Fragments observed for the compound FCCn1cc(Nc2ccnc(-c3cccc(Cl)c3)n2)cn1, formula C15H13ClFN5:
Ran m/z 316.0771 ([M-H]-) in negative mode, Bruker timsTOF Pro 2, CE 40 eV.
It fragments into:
269.0491 (100), 242.0383 (16), 268.0400 (8), 215.0256 (8), 157.0521 (6), 228.0337 (5), 233.0834 (4), 268.0523 (4), 316.0780 (3), 232.0760 (3), 253.0276 (2)
